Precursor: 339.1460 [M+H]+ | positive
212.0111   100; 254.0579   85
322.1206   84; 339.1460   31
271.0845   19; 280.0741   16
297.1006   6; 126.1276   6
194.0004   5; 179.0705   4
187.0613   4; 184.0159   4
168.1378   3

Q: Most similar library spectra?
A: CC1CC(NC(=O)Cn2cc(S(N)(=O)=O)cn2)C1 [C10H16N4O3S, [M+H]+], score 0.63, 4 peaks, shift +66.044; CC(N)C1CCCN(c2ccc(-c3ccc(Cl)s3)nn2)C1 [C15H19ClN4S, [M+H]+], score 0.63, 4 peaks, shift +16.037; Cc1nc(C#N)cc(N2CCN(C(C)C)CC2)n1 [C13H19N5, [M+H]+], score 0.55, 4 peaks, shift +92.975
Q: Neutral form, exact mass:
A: 338.1397
Q: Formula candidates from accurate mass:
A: C11H24ClN6O2P (+0.1 ppm), C18H18N4O3 (+2.5 ppm), C17H23ClN2O3 (-2.9 ppm), C16H20F2N4S (+3.1 ppm), C14H22F3N2O2P (+4.8 ppm); 29 CHNOPSFCl formulas within 5 ppm
Q: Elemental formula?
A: C17H23ClN2O3
Q: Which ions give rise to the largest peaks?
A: 322.1206 C17H21ClNO3+; 254.0579 C12H13ClNO3+; 212.0111 C9H7ClNO3+
Q: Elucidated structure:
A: CC(C)N(C(=O)COc1ccc(Cl)cc1C(N)=O)C1CCCC1
Q: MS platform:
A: Orbitrap ID-X
Q: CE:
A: 20% (normalized)
